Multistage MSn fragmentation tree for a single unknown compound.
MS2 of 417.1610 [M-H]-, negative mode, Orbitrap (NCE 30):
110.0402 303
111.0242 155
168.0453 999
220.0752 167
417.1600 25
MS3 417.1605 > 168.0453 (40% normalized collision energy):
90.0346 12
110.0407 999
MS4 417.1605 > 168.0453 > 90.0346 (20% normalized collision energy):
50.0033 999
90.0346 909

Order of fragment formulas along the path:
C25H22FN2O3- -(C14H16FNO2)-> C11H6NO-
FORMULA: C25H23FN2O3
SMILES: COc1ccc(C(CNC(=O)COc2ccc(F)cc2)c2c[nH]c3ccccc23)cc1
